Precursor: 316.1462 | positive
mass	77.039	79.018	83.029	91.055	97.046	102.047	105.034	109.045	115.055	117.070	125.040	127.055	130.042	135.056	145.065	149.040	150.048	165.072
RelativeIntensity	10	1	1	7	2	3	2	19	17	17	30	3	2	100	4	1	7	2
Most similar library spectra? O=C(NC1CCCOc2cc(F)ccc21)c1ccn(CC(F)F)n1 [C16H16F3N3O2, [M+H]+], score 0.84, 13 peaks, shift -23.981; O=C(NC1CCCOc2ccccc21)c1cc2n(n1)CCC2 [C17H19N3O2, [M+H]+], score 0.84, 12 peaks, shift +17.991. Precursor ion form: [M+H]+. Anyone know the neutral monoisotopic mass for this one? 315.1383. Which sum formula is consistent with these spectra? C17H18FN3O2. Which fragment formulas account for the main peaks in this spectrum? 125.040 C7H6FO+, 117.070 C9H9+, 109.045 C7H6F+. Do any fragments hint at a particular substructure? 109.045 = fluorobenzyl, 91.055 = benzyl/tropylium, 77.039 = phenyl. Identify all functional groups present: amide, benzene ring, pyrazole, aryl fluoride. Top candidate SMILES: O=C(NC1CCCOc2c(F)cccc21)c1cc2n(n1)CCC2. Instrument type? Bruker timsTOF Pro 2. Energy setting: 60 eV. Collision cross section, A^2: 251.4.
